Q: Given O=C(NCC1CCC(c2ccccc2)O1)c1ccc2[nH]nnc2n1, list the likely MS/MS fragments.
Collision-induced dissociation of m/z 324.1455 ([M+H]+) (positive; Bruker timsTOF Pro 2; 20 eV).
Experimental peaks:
strong (>30%): 143.086 [C11H11+] 117.070 [C9H9+]
medium (5-30%): 278.129 306.136 [C17H16N5O+] 160.113 [C11H14N+] 148.051 324.146 [C17H18N5O2+] 128.062 [C10H8+] 296.140 178.123 [C11H16NO+] 176.057 [C7H6N5O+] 119.025 136.051 188.108 [C12H14NO+]
weak (<5%): 268.145 202.073 [C9H8N5O+] 115.055 [C9H7+] 164.057 [C6H6N5O+] 91.055 [C7H7+] 233.107
